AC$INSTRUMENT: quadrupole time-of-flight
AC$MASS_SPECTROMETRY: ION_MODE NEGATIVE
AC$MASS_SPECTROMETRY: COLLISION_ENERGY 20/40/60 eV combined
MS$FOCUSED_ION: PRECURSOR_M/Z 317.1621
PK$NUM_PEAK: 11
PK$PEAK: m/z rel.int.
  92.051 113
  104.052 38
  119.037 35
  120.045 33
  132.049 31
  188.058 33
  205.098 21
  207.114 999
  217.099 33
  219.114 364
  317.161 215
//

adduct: [M-H]-
formula: C16H22N4O3
smiles: CCc1nnc(CNc2ccc(C(=O)NC(CC)CO)cc2)o1
